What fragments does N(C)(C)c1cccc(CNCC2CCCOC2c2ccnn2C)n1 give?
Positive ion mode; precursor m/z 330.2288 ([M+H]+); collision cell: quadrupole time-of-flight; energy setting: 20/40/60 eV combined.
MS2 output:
#Mass, Intensity
330.2295, 999
301.2028, 25
179.1183, 26
167.1183, 40
164.1188, 976
135.0920, 897
120.0685, 90
106.0655, 367
94.0656, 344
92.0498, 33
79.0551, 24
77.0394, 34
